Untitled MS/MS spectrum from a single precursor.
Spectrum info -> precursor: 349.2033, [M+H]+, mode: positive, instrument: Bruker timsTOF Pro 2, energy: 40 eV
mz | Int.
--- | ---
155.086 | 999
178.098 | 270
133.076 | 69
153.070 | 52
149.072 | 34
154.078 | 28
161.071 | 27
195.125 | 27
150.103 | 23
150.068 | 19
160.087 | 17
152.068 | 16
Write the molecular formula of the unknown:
C21H24N4O
Suggested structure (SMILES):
CC(NC(=O)c1c[nH]nc1C1CCCNC1)c1cccc2ccccc12
